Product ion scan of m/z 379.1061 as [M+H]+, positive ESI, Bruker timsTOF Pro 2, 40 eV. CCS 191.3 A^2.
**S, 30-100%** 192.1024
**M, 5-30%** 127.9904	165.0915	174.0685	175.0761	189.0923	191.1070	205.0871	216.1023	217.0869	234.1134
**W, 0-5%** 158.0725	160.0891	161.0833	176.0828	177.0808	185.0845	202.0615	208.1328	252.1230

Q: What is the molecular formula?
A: C18H19ClN2O5
Q: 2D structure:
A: COc1cc2c(cc1OC)C(CC(=O)O)N(C(=O)c1cc(Cl)c[nH]1)CC2
